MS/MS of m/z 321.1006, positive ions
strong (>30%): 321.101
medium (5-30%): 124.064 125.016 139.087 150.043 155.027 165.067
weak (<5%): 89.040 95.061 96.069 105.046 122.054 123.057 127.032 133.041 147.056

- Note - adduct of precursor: [M+H]+
- Predicted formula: C16H17ClN2O3
- Annotated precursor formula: C16H18ClN2O3+
- List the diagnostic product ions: 125.016 = chlorobenzyl
- Which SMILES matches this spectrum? COc1ccc(NC(=O)Cc2c(Cl)cccc2OC)c(C)n1
- Identified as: 2-(2-chloro-6-methoxyphenyl)-N-(6-methoxy-2-methylpyridin-3-yl)acetamide
- MS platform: Bruker timsTOF Pro 2
- CE: 20/40/60 eV combined
- Collision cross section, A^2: 173.5
